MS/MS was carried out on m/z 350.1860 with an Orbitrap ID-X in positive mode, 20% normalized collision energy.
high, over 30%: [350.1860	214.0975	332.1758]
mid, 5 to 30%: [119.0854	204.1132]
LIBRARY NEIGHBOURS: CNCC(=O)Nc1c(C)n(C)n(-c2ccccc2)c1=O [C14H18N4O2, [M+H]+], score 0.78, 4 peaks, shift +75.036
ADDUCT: [M+H]+
FORMULA: C21H23N3O2
FRAGMENTS: 332.1758 C21H22N3O+; 214.0975 C12H12N3O+; 204.1132 C11H14N3O+; 119.0854 C9H11+
RDBE: 12
SMILES: Cc1c(NC(=O)C(C)(C)c2ccccc2)c(=O)n(-c2ccccc2)n1C
NAME: N-(1,5-dimethyl-3-oxo-2-phenyl-2,3-dihydro-1H-pyrazol-4-yl)-2-methyl-2-phenylpropanamide
